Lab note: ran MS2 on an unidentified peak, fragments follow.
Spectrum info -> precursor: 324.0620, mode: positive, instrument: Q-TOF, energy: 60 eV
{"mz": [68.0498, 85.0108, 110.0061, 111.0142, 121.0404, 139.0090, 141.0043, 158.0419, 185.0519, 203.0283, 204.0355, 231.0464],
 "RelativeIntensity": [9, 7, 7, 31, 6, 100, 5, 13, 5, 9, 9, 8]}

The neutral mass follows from [M+H]+ as 324.0620 - 1.0073 = 323.0547 Da.
Elemental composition C14H11F2N3O2S (+2.2 ppm, RDBE 10), picked from 82 formulas within 10 ppm.
Product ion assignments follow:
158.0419 C7H6F2NO+, loss of C7H6N2OS
68.0498 C4H6N+, loss of C10H6F2N2O2S
Which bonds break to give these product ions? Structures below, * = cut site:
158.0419 *c1ccc(OCC(F)F)cn1
Our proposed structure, Cc1csc2nc(-c3ccc(OCC(F)F)cn3)[nH]c(=O)c12, matches the formula C14H11F2N3O2S.
A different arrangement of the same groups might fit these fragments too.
